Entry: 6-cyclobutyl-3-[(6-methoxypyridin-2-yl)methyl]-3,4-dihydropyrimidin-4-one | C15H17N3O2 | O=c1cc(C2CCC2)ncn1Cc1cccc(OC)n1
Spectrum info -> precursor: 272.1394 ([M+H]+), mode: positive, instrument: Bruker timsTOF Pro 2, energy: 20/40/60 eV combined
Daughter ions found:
**tall, over 30%** 122.061 / 272.140
**medium, 5 to 30%** 77.039 / 92.050 / 94.066 / 107.037 / 244.108
